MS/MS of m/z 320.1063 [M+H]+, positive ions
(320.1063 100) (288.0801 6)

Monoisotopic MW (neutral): 319.0991
Possible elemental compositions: C15H17N3O3S (-0.1 ppm), C12H21ClF3NOS (+1.8 ppm), C11H20ClF2NO5 (-2.5 ppm), C10H20F3N3OS2 (-3.0 ppm), C9H18N7O2PS (+3.1 ppm); 29 CHNOPSFCl formulas within 5 ppm
Give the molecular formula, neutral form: C15H17N3O3S
Translate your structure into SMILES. COC(=O)CSc1nc(N2CCOCC2)c2ccccc2n1
Which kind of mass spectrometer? Orbitrap ID-X
Energy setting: 20% (normalized)
